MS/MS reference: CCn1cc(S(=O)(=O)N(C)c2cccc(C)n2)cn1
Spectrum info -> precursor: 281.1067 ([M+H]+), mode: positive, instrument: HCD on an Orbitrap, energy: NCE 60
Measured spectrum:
#m/z|relative abundance %|assignment
122.0835|19|C7H10N2+
121.0756|44|C7H9N2+
110.0597|8|
109.0519|4|
96.0440|3|
94.0647|82|C6H8N+
93.0569|100|C6H7N+
92.0491|6|C6H6N+
66.0460|3|
65.0383|3|
56.0492|4|
